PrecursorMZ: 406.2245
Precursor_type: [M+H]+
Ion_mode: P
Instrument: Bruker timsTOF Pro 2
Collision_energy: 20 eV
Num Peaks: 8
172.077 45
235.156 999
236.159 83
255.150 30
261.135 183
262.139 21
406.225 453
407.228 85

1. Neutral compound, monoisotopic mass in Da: 405.2165
2. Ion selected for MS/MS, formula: C23H28N5O2+
3. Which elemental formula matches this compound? C23H27N5O2
4. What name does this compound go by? 5-(azetidin-1-yl)-2-[1-(4,6-dimethyl-1H-indole-2-carbonyl)piperidin-3-yl]-2,3-dihydropyridazin-3-one
5. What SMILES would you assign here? Cc1cc(C)c2cc(C(=O)N3CCCC(n4ncc(N5CCC5)cc4=O)C3)[nH]c2c1
